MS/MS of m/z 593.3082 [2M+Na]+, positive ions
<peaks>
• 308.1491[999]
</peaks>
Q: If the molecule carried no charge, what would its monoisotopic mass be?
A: 285.1590
Q: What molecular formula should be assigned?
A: C15H19N5O
Q: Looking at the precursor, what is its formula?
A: C30H38N10NaO2+
Q: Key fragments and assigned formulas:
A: 308.1491 C15H19N5NaO+
Q: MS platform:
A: Bruker timsTOF Pro 2
Q: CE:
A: 40 eV
Q: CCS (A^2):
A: 258.8
